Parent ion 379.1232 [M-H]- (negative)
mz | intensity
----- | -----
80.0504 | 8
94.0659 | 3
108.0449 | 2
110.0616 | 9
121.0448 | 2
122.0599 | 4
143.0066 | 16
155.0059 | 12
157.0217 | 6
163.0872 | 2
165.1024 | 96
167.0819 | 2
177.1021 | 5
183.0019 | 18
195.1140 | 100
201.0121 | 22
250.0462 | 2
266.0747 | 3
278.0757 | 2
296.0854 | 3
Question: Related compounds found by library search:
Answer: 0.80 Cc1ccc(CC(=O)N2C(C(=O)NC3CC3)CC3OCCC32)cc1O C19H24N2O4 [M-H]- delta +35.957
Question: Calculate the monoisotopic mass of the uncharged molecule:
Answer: 380.1303
Question: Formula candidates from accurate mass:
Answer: C12H21F5N4O2S (-0.2 ppm), C19H22ClFN2O3 (+0.5 ppm), C10H21FN10OS2 (-5.4 ppm), C16H23ClF6O (-9.7 ppm); 132 CHNOPSFCl formulas within 10 ppm
Question: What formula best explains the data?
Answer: C19H22ClFN2O3
Question: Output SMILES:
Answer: O=C(NC1CC1)C1CC2OCCC2N1C(=O)CCc1ccc(Cl)c(F)c1
Question: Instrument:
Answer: Bruker timsTOF Pro 2
Question: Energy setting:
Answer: 40 eV
Question: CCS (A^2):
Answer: 188.2
